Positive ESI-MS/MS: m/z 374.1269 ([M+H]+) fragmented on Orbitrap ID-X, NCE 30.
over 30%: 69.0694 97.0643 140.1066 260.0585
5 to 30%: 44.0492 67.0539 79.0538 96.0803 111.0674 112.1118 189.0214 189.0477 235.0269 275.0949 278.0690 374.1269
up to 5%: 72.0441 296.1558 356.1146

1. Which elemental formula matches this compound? C19H20ClN3O3
2. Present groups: amide; benzene ring; morpholine; pyrimidine; aryl chloride
3. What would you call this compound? 4-[2-(4-chlorophenyl)pyrimidine-4-carbonyl]-1,9-dioxa-4-azaspiro[5.5]undecane
4. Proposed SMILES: c1cnc(-c2ccc(Cl)cc2)nc1C(=O)N1CCOC2(CCOCC2)C1
